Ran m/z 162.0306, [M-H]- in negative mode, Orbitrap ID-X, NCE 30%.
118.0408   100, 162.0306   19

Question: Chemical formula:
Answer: C7H5N3O2
Question: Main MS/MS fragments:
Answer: 118.0408 C6H4N3-
Question: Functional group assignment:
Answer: carboxylic acid; pyridine; imidazole
Question: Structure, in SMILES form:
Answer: O=C(O)c1cnc2nc[nH]c2c1
Question: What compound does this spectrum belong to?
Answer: 3H-IMIDAZO[4,5-B]PYRIDINE-6-CARBOXYLIC ACID
